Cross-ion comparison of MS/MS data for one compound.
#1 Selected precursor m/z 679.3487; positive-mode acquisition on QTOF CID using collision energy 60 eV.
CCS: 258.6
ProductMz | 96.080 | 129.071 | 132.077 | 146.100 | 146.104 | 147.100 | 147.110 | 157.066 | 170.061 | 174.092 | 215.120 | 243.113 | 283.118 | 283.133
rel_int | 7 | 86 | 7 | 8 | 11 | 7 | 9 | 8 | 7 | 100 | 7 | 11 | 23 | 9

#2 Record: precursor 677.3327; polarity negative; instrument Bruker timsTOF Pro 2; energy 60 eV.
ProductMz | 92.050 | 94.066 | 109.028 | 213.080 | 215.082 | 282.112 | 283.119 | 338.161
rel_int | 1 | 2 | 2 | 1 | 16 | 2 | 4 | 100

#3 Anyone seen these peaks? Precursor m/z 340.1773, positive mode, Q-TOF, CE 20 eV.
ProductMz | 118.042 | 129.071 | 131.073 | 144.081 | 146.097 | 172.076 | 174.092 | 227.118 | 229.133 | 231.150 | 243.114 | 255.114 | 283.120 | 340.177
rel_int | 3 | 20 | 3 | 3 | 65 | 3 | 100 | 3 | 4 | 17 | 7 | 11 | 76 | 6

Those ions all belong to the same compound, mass 339.1707 from 679.3487 as [2M+H]+; 339.1700 from 677.3327 as [2M-H]-; 339.1700 from 340.1773 as [M+H]+.
Formula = C18H21N5O2
Fragments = from the [M+H]+ precursor, 283.120 C15H15N4O2+, 231.150 C14H19N2O+, 174.092 C11H12NO+, 146.097 C10H12N+, 129.071 C10H9+
Smiles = Cc1n[nH]nc1C(=O)N(Cc1ccc(C(=O)NC2CC2)cc1)C1CC1
